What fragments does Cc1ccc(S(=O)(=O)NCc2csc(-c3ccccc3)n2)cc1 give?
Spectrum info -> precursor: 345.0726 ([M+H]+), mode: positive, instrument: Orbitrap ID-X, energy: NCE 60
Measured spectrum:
<pre>
- 70.9946 (1000)
- 174.0372 (473) <C10H8NS+>
- 104.0491 (245)
- 44.9791 (130)
- 147.0262 (39)
</pre>
